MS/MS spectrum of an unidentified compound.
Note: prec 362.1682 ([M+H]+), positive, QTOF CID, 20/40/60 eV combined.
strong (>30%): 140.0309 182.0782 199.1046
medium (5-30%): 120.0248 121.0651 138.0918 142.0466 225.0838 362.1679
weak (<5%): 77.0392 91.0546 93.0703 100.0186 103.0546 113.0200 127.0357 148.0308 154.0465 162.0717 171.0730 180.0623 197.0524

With [M+H]+ as the ion type, we get M = 362.1682 - 1.0073 = 361.1609.
Against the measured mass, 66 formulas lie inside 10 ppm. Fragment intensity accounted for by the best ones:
C16H22F3N3O3 -1.1 ppm, 97%
C19H21F2N3O2 +2.0 ppm, 99%
C17H26F2NO3P -2.5 ppm, 98%
C14H22ClF2N7 +4.4 ppm, 95%
The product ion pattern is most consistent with C19H21F2N3O2 (mass error +2.0 ppm, RDBE 10).
Explaining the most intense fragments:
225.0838 C11H11F2N2O+, loss of C8H11NO
199.1046 C10H13F2N2+, loss of C9H9NO2
182.0782 C10H10F2N+, loss of C9H12N2O2
142.0466 C7H6F2N+, loss of C12H16N2O2
140.0309 C7H4F2N+, loss of C12H18N2O2
138.0918 C8H12NO+, loss of C11H10F2N2O
121.0651 C8H9O+, loss of C11H13F2N3O
Fragment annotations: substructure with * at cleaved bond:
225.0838 *C(=O)NC1CCN(c2c(F)cccc2F)C1
199.1046 *NC1CCN(c2c(F)cccc2F)C1
182.0782 *C1CCN(c2c(F)cccc2F)C1
138.0918 *NCCc1cccc(O)c1
Verdict: O=C(NCCc1cccc(O)c1)NC1CCN(c2c(F)cccc2F)C1 (formula C19H21F2N3O2).
